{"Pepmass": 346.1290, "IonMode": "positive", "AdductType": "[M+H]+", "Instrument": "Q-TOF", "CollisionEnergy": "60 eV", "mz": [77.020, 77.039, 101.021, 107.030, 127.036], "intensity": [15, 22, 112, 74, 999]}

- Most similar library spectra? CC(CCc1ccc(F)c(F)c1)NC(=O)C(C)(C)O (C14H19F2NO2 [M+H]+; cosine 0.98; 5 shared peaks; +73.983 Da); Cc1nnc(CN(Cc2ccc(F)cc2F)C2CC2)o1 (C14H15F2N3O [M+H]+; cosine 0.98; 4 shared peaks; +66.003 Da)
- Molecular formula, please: C16H21F2NO3S
- Determine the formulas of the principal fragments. 127.036 C7H5F2+
- Substructures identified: sulfone, tertiary amine, benzene ring, aryl fluoride
- Proposed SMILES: O=S1(=O)CCC(N(Cc2cccc(F)c2F)CC2CCCO2)C1
